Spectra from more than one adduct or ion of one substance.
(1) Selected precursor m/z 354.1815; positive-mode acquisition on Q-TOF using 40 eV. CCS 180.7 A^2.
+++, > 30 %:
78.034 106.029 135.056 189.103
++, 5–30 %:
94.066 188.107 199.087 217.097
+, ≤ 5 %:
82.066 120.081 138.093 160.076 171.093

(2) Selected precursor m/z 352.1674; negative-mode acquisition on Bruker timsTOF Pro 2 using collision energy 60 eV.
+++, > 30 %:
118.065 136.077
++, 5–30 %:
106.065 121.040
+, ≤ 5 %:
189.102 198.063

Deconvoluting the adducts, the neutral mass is 353.1742 from 354.1815 as [M+H]+, 353.1747 from 352.1674 as [M-H]-.
Q: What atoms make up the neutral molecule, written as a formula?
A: C20H23N3O3
Q: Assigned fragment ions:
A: from the [M-H]- precursor, 136.077 C8H10NO-; 121.040 C6H5N2O-; 118.065 C8H8N-; 106.065 C7H8N-
Q: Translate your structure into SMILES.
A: O=C(Nc1ccc(CCO)cc1)C1CCN(C(=O)c2ccccn2)CC1
